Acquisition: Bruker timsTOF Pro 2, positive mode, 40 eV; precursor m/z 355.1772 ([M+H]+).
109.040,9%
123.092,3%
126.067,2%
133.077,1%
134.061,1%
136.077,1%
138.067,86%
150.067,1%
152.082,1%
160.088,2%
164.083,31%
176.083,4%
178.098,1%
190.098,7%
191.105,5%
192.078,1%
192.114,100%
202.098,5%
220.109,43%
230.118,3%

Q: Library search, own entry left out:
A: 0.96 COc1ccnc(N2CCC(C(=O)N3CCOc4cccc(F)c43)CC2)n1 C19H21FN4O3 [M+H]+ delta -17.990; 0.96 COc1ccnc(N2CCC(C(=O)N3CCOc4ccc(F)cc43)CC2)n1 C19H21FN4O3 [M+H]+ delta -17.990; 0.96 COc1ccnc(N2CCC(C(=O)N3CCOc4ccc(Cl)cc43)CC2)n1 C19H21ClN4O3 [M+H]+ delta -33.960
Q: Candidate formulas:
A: C19H22N4O3 (+2.1 ppm), C16H29ClF2N2S (-2.5 ppm), C13H24F2N4O5 (-4.4 ppm), C17H19FN8 (-4.9 ppm), C16H28F2O4S (+6.5 ppm); 51 CHNOPSFCl formulas within 10 ppm
Q: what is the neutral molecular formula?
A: C19H22N4O3
Q: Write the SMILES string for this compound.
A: COc1ccnc(N2CCC(C(=O)N3CCOc4ccccc43)CC2)n1
